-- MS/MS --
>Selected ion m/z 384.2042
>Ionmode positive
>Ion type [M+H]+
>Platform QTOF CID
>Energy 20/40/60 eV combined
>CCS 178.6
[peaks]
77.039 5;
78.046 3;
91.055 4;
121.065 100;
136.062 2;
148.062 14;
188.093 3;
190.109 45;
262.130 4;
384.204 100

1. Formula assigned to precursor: C20H26N5O3+
2. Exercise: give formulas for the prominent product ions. 262.130 C12H16N5O2+, 190.109 C9H12N5+, 188.093 C9H10N5+, 148.062 C6H6N5+, 121.065 C8H9O+, 91.055 C7H7+, 77.039 C6H5+
3. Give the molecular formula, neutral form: C20H25N5O3
4. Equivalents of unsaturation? 11
5. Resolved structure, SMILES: COc1ccc(COCC(O)Cn2cnc3c(N4CCCC4)ncnc32)cc1
6. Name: 1-[(4-methoxyphenyl)methoxy]-3-[6-(pyrrolidin-1-yl)-9H-purin-9-yl]propan-2-ol
